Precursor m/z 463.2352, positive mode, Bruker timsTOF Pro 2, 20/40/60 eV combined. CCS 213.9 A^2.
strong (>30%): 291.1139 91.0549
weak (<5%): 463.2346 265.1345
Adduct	[M+H]+
Neutral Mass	462.2267
Formula	C26H30N4O4
Smiles	CCOC(=O)N1CCC(NC(=O)c2cn(Cc3ccccc3)nc2-c2ccc(OC)cc2)CC1
Name	ethyl 4-[1-benzyl-3-(4-methoxyphenyl)-1H-pyrazole-4-amido]piperidine-1-carboxylate
